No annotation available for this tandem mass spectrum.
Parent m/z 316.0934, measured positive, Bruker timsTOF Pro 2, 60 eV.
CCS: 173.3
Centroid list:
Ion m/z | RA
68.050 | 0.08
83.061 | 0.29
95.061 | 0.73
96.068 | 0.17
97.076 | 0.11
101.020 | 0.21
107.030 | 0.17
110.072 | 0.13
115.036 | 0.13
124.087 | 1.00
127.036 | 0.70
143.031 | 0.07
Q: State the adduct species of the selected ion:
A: [M+H]+
Q: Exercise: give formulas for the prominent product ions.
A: 127.036 C7H5F2+, 124.087 C6H10N3+, 95.061 C5H7N2+
Q: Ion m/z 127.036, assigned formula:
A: C7H5F2+
Q: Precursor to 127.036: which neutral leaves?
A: C6H11N3O2S
Q: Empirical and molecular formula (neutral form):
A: C13H15F2N3O2S
Q: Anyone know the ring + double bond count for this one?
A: 7
Q: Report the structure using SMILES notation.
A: Cc1cc(F)c(S(=O)(=O)N(C)Cc2cnn(C)c2)cc1F
